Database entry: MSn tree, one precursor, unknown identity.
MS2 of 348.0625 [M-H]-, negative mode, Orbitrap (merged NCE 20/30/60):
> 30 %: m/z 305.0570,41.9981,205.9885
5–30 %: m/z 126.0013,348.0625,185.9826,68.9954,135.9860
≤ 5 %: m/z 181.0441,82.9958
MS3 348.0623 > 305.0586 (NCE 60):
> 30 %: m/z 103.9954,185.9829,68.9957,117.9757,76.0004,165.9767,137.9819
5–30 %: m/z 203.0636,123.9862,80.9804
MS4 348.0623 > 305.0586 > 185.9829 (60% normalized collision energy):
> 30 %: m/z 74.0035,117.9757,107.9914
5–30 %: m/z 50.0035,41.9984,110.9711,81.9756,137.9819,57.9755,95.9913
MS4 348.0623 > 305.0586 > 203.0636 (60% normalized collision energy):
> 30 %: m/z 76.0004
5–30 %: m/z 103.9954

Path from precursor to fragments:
C13H13F3N3O3S- -(CHNO)-> C12H12F3N2O2S- -(C5H10FNO)-> C7H2F2NOS-
C13H13F3N3O3S- -(CHNO)-> C12H12F3N2O2S- -(C4H3FS)-> C8H9F2N2O2-
So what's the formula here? C13H14F3N3O3S. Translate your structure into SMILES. CC(C)CN1C(=O)NC(NC(=O)c2cccs2)(C(F)(F)F)C1=O.
